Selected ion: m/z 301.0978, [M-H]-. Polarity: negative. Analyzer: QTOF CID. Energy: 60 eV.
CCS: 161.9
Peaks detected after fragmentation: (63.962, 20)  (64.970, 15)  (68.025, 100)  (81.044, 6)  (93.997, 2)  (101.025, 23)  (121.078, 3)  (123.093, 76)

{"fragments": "123.093 C7H11N2-, 121.078 C7H9N2-, 81.044 C4H5N2-, 68.025 C2H2N3-, 64.970 HO2S-, 63.962 O2S-", "formula": "C11H18N4O4S", "rdbe": "5", "smiles": "O=C(O)CCCS(=O)(=O)N1CCCC(n2ccnn2)C1"}
